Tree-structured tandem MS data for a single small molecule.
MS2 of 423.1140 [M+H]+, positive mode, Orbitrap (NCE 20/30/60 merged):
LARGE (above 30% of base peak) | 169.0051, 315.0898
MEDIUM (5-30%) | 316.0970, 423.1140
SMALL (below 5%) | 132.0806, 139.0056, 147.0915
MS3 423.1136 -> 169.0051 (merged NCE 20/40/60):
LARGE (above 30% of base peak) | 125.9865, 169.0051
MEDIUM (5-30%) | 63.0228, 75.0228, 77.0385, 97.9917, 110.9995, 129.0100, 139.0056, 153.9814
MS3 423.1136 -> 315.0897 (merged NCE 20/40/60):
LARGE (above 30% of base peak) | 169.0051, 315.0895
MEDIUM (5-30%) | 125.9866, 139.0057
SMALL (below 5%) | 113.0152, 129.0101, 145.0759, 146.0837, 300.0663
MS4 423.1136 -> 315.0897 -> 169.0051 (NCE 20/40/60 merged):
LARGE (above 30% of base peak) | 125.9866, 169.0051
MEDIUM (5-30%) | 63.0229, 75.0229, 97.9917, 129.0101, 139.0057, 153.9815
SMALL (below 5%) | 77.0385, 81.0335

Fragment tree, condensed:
C20H24ClN2O4S+ -(C12H18N2O2S)-> C8H6ClO2+
C20H24ClN2O4S+ -(C3H8O2S)-> C17H16ClN2O2+ -(C9H10N2)-> C8H6ClO2+
State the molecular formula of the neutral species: C20H23ClN2O4S
What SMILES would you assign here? CCCS(=O)(=O)N1CCCc2cc(NC(=O)c3cc(Cl)ccc3OC)ccc21
